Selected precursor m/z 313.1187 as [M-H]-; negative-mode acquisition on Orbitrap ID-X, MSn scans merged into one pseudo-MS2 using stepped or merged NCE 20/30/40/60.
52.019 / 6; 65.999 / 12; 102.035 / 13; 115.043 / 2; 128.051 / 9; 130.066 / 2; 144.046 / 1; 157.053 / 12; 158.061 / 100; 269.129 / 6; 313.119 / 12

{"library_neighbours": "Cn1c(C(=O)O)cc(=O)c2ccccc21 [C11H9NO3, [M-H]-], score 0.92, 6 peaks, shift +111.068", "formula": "C17H18N2O4", "fragments": "158.061 C10H8NO-; 157.053 C10H7NO-; 128.051 C9H6N-; 65.999 C3NO-; 52.019 C3H2N-", "groups": "carboxylic acid, amide, benzene ring, pyridine, piperidine", "smiles": "Cn1c(C(=O)N2CCCC(C(=O)O)C2)cc(=O)c2ccccc21"}
